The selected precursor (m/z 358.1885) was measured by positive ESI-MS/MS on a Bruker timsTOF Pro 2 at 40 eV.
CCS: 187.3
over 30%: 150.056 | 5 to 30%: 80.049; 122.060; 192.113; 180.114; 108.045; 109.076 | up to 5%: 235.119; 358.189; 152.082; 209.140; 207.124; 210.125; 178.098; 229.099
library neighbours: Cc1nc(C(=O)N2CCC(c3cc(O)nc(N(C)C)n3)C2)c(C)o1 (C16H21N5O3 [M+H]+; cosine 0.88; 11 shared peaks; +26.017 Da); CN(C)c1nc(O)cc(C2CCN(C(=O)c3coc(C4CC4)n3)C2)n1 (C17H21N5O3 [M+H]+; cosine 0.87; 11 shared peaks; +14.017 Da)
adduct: [M+H]+
neutral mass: 357.1801
formula: C18H23N5O3
precursor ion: C18H24N5O3+
fragments: 235.119 C11H15N4O2+; 192.113 C10H14N3O+; 180.114 C9H14N3O+; 150.056 C8H8NO2+; 122.060 C7H8NO+; 109.076 C6H9N2+; 108.045 C6H6NO+; 80.049 C5H6N+
smiles: Cc1oc(C2CC2)nc1C(=O)N1CCC(c2cc(O)nc(N(C)C)n2)C1
name: 6-[1-(2-cyclopropyl-5-methyl-1,3-oxazole-4-carbonyl)pyrrolidin-3-yl]-2-(dimethylamino)pyrimidin-4-ol
